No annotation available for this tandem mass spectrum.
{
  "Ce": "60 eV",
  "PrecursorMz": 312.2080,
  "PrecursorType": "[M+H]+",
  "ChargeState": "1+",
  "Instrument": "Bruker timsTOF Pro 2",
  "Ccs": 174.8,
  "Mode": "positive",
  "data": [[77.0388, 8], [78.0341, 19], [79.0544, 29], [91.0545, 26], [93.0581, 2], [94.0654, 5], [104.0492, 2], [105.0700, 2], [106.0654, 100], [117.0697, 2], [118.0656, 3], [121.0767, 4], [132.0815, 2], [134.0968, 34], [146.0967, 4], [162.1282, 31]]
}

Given [M+H]+, one obtains M = 312.2080 - 1.0073 = 311.2007 Da.
formula_candidates=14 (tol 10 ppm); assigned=C19H25N3O; error=+3.1 ppm; rdbe=9
Consistent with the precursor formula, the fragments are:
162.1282 C11H16N+, loss of C8H10N2O
146.0967 C10H12N+, loss of C9H14N2O
134.0968 C9H12N+, loss of C10H14N2O
106.0654 C7H8N+, loss of C12H18N2O
94.0654 C6H8N+, loss of C13H18N2O
91.0545 C7H7+, loss of C12H19N3O; benzyl/tropylium
79.0544 C6H7+, loss of C13H19N3O
78.0341 C5H4N+, loss of C14H22N2O
77.0388 C6H5+, loss of C13H21N3O; phenyl
These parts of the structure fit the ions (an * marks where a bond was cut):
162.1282 *C(c1ccccc1)N(CC)CC
106.0654 *CCc1ccccn1
94.0654 *Cc1ccccn1
91.0545 *C(*)c1ccccc1
The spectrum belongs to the C19H25N3O compound CCN(CC)C(C(=O)NCCc1ccccn1)c1ccccc1.
Note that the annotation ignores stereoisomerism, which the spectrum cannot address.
